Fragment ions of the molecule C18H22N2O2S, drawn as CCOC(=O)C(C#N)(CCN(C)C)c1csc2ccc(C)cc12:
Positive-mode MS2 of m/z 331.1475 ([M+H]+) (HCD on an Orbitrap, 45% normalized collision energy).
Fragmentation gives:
**S >30%** 187.0576, 231.0477
**M 5-30%** 44.0495, 58.0651, 148.0341, 161.0420, 172.0343, 175.0578, 176.0656, 185.0421, 213.0372, 214.0688, 244.1033, 259.1267
**W <5%** 45.0573, 72.0806, 149.0419, 186.0500, 200.0529, 203.0527
